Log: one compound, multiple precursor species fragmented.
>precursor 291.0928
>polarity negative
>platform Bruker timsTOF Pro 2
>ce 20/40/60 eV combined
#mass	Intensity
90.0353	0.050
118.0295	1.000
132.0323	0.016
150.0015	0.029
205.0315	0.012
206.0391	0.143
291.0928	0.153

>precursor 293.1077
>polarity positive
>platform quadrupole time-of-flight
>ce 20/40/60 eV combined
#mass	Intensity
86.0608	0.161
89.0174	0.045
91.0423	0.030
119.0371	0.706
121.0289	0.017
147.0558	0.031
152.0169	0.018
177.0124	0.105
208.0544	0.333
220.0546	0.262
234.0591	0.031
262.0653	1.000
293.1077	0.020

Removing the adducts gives 292.1001 from 291.0928 as [M-H]-; 292.1004 from 293.1077 as [M+H]+.
Top-ranked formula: C13H16N4O2S. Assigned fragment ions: from the [M-H]- precursor, 206.0391 C9H8N3OS-. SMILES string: CNC(=O)CCN(C)c1nnc(-c2ccc(O)cc2)s1. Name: 3-{[5-(4-hydroxyphenyl)-1,3,4-thiadiazol-2-yl](methyl)amino}-N-methylpropanamide.
